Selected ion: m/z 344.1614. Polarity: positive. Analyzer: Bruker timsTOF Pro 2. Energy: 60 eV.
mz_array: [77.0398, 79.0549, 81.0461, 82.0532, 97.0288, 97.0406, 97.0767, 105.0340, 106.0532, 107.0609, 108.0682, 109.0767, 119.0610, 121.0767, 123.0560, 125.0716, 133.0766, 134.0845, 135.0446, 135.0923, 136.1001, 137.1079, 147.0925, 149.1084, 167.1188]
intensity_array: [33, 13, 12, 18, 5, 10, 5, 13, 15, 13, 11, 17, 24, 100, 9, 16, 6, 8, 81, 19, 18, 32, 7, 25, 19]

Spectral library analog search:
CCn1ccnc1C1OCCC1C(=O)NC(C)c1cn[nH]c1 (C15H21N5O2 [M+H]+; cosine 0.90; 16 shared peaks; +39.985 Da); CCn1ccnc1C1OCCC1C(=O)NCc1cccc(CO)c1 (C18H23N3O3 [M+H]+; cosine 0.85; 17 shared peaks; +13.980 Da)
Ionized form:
[M+H]+
Which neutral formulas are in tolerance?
C19H17N7 (-1.2 ppm), C18H21N3O4 (+2.7 ppm), C18H22ClN5 (-6.6 ppm); 51 CHNOPSFCl formulas within 10 ppm
What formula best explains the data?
C18H21N3O4
Annotated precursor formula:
C18H22N3O4+
Predicted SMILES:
CCn1ccnc1C1OCCC1C(=O)NCc1cccc2c1OCO2
